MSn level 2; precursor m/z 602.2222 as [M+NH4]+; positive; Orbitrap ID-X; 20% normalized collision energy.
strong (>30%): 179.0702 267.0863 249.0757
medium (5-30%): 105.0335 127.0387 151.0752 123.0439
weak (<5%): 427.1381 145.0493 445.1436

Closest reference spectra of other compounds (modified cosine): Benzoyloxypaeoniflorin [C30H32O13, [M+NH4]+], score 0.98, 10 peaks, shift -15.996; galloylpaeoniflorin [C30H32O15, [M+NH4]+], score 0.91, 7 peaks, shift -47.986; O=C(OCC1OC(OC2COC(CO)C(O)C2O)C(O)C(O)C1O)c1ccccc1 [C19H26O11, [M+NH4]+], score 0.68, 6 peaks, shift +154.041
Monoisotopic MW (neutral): 584.1894
Formula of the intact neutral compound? C30H32O12
Diagnostic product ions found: 105.0335 = benzoyl
Chemical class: Terpene glycosides
Does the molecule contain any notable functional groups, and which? ester, alcohol, glycoside, benzene ring
Write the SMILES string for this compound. CC12CC3(O)OC(O1)C1(COC(=O)c4ccccc4)C3CC21OC1OC(COC(=O)c2ccccc2)C(O)C(O)C1O
Title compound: Benzoylpaeoniflorin
Dominant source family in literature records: Paeoniaceae
